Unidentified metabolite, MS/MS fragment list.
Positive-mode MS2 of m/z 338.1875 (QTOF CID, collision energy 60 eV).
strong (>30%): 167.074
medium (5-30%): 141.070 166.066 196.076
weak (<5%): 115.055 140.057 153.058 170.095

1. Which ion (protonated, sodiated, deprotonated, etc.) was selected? [M+H]+
2. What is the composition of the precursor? C20H24N3O2+
3. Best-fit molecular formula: C20H23N3O2
4. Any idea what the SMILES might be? Cc1c(C(=O)NC2CCCC(C(N)=O)C2)cccc1-c1ccccn1
5. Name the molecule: N-(3-carbamoylcyclohexyl)-2-methyl-3-(pyridin-2-yl)benzamide
